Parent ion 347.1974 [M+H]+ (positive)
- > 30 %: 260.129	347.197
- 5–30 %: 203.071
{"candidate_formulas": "C10H28FN6O4P (+2.2 ppm), C19H26N2O4 (+2.5 ppm), C19H26F4O (-5.4 ppm); 39 CHNOPSFCl formulas within 10 ppm", "formula": "C19H26N2O4", "precursor_ion": "C19H27N2O4+", "fragments": "260.129 C15H18NO3+, 203.071 C12H11O3+", "smiles": "C1COCCN1C(C)CNC(=O)C1=Cc2cc(OCC)ccc2OC1", "instrument": "Bruker timsTOF Pro 2", "collision_energy": "20 eV", "ccs": "192.0"}
